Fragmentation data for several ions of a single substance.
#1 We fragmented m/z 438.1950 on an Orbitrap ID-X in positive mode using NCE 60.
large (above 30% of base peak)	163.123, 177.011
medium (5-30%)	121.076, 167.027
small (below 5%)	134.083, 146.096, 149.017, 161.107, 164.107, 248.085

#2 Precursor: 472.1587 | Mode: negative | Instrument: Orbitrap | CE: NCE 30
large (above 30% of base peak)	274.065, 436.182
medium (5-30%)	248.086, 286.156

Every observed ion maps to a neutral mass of 437.1877 from 438.1950 as [M+H]+; 437.1893 from 472.1587 as [M+Cl]-.
1. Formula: C23H27N5O2S
2. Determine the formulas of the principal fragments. from the [M+H]+ precursor, 177.011 C8H5N2OS+; 163.123 C10H15N2+; 161.107 C10H13N2+; 146.096 C10H12N+; 121.076 C7H9N2+
3. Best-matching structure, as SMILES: CCCC(NC(=O)c1cnc2snc(C)c2c1)C(=O)Nc1cccc(N2CCCC2)c1
